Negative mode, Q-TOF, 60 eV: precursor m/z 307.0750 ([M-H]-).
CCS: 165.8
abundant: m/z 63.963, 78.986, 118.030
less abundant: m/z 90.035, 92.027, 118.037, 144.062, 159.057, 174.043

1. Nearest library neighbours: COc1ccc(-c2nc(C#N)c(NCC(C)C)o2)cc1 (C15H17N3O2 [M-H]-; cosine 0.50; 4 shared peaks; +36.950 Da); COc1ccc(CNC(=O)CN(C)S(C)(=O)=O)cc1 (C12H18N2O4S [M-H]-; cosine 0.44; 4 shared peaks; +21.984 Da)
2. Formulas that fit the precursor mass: C14H16N2O4S (-2.6 ppm), C20H11F3 (+3.2 ppm), C7H13F5N6S (-6.4 ppm), C11H14F6O3 (-7.9 ppm), C11H15ClF2N4O2 (-9.4 ppm); 62 CHNOPSFCl formulas within 10 ppm
3. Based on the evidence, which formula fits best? C14H16N2O4S
4. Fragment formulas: 174.043 C9H6N2O2-, 159.057 C9H7N2O-, 118.030 C7H4NO-, 92.027 C6H4O-, 90.035 C6H4N-, 78.986 CH3O2S-, 63.963 O2S-
5. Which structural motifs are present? amide; sulfone; benzene ring; pyrrolidine
6. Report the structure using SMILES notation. CS(=O)(=O)C1CCN(C(=O)Cc2noc3ccccc23)C1
